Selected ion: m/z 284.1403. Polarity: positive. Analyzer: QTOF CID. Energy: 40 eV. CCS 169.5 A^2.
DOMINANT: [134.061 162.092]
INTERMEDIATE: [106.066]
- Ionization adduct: [M+H]+
- Which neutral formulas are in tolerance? C11H20F3N3S (+0.1 ppm), C16H17N3O2 (+3.3 ppm), C11H18ClN7 (+6.4 ppm); 20 CHNOPSFCl formulas within 10 ppm
- Provide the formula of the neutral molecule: C16H17N3O2
- What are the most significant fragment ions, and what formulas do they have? 162.092 C10H12NO+, 134.061 C8H8NO+, 106.066 C7H8N+
- The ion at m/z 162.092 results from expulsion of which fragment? C6H6N2O
- List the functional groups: amide, pyridine
- Top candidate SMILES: c1cc(C(=O)NC2CCCOC2c2ccncc2)ccn1
